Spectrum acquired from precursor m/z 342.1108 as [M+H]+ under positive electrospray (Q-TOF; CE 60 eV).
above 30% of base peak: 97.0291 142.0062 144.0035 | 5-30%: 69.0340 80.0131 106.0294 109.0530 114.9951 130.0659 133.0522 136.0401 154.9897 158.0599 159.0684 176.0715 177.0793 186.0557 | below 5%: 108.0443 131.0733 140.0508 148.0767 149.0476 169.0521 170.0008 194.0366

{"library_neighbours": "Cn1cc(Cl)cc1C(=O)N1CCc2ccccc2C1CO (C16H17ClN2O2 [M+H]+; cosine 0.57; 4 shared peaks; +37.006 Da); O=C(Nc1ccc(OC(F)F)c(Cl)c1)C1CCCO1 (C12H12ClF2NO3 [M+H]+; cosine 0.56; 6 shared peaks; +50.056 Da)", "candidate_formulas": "C15H20FN3OS2 (+1.0 ppm), C17H24ClNS2 (-1.0 ppm), C16H20ClNO5 (+1.5 ppm), C11H21Cl2N5O3 (+4.0 ppm); 74 CHNOPSFCl formulas within 10 ppm", "formula": "C16H20ClNO5", "precursor_ion": "C16H21ClNO5+", "fragments": "186.0557 C11H8NO2+, 142.0062 C6H5ClNO+, 106.0294 C6H4NO+, 97.0291 C5H5O2+, 69.0340 C4H5O+", "smiles": "CC(C)COc1ccc(NC(=O)C2(C(=O)O)CCCO2)cc1Cl"}
